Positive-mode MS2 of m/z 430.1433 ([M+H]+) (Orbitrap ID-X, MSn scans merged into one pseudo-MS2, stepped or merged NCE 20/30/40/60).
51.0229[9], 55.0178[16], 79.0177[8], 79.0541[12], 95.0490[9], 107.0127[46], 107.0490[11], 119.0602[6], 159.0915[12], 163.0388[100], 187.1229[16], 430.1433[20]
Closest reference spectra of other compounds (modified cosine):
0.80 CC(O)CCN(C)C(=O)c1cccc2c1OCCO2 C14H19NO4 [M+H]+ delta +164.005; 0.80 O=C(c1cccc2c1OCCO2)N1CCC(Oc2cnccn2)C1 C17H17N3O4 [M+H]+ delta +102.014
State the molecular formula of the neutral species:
C21H23N3O5S
Which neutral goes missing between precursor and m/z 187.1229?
C9H9NO5S
Q: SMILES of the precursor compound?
CN1c2ccccc2N(C2CCN(C(=O)c3cccc4c3OCCO4)CC2)S1(=O)=O
